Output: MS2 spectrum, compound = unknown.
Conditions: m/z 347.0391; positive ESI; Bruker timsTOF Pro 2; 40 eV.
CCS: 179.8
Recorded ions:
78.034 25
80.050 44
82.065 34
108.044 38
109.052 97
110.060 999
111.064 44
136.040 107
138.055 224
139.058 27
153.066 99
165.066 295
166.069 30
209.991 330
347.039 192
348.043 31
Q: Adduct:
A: [M+H]+
Q: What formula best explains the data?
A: C16H15BrN2O2
Q: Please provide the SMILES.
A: Cn1ccc(C(=O)N2CCc3cc(Br)ccc3C2)cc1=O
Q: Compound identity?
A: 4-(6-bromo-1,2,3,4-tetrahydroisoquinoline-2-carbonyl)-1-methyl-1,2-dihydropyridin-2-one
